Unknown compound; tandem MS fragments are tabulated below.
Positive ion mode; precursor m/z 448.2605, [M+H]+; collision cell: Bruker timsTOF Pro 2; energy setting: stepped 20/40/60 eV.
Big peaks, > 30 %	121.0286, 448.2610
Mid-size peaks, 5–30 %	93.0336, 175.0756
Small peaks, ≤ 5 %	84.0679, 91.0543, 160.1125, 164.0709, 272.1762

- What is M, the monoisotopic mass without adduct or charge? 447.2522
- Formula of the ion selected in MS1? C27H34N3O3+
- For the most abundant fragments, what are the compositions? 175.0756 C11H11O2+; 160.1125 C11H14N+; 121.0286 C7H5O2+; 93.0336 C6H5O+
- Assign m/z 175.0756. C11H11O2+
- Assign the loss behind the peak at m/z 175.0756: C16H23N3O
- Diagnostic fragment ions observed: 91.0543 = benzyl/tropylium
- Formula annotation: C27H33N3O3
- Index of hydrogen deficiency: 13
- Functional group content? amide, lactam, tertiary amine, benzene ring, piperazine
- Connectivity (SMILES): O=C(c1ccc(OCC2CC2)cc1)N1CCN(C2CCCN(Cc3ccccc3)C2=O)CC1
